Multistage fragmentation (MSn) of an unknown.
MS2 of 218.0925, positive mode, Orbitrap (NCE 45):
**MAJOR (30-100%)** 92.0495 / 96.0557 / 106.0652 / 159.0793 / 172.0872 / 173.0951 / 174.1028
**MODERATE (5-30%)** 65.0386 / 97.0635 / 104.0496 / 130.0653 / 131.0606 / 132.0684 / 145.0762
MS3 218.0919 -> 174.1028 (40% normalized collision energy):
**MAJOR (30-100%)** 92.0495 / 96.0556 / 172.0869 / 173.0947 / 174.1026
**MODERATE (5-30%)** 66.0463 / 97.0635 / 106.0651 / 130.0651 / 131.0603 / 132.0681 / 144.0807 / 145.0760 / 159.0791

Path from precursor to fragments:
C11H12N3O2+ -(CO2)-> C10H12N3+
ADDUCT: [M+H]+
FORMULA: C11H11N3O2
SMILES: Cn1ccc(Nc2ccc(C(=O)O)cc2)n1
